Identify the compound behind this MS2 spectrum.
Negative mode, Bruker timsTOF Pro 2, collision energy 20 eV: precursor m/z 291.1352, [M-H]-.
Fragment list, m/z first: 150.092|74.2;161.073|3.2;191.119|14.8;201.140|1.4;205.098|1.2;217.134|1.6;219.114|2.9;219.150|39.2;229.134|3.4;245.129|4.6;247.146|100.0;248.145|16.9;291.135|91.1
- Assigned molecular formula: C15H20N2O4
- Enter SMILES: CC(C)Cc1cc(C(=O)N2CCCC2C(=O)O)cc(O)n1
